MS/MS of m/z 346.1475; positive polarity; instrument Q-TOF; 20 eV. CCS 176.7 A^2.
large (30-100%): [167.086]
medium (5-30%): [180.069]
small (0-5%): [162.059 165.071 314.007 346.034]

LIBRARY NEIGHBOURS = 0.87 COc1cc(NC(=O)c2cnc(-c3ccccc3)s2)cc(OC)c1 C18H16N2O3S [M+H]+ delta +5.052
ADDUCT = [M+H]+
FORMULA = C19H23NO3S
SMILES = CCCS(=O)(=O)CC(=O)N(C)Cc1ccccc1-c1ccccc1
